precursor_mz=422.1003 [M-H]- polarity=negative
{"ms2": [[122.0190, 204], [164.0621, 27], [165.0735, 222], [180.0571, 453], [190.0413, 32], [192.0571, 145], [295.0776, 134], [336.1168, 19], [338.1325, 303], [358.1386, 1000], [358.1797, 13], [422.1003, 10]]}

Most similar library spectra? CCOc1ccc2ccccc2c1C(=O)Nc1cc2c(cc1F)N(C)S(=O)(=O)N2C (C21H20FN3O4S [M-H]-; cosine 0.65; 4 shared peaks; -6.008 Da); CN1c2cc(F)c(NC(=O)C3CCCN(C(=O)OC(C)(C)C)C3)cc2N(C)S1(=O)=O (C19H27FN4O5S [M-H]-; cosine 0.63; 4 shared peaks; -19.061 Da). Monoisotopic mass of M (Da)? 423.1087. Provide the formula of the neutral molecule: C19H22FN3O3S2. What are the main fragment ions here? 358.1386 C19H21FN3OS-; 338.1325 C19H20N3OS-; 165.0735 C10H13S-. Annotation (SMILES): CC(C)Sc1ccc(CC(=O)Nc2cc3c(cc2F)N(C)S(=O)(=O)N3C)cc1. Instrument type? Orbitrap ID-X. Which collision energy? NCE 20.
